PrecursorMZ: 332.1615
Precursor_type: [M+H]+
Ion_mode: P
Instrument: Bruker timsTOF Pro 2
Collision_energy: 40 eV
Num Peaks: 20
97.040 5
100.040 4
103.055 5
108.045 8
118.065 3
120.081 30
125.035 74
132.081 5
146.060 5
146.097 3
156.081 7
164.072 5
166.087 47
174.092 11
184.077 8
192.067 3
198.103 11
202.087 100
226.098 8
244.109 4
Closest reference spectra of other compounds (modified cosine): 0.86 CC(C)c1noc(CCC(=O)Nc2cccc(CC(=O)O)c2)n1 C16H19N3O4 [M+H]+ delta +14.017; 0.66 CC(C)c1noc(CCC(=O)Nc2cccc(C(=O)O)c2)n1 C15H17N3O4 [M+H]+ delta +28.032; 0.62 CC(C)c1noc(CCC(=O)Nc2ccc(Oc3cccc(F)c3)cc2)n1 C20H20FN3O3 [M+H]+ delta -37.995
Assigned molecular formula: C17H21N3O4
How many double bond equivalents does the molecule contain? 9
Which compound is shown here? 2-(4-{3-[3-(propan-2-yl)-1,2,4-oxadiazol-5-yl]propanamido}phenyl)propanoic acid
Give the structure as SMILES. c1cc(C(C)C(=O)O)ccc1NC(=O)CCc1nc(C(C)C)no1
